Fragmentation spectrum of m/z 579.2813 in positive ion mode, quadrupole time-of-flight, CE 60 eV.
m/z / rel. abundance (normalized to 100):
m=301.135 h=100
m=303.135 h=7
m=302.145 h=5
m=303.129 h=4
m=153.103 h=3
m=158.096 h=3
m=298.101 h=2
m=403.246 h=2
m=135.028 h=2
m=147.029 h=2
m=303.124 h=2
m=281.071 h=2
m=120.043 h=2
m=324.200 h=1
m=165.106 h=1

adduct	[2M+Na]+
formula	C15H22N2OS
fragments	301.135 C15H22N2NaOS+, 153.103 C8H13N2O+
groups	urea, thioether, benzene ring
smiles	Cc1ccc(SCCNC(=O)NC2CCCC2)cc1
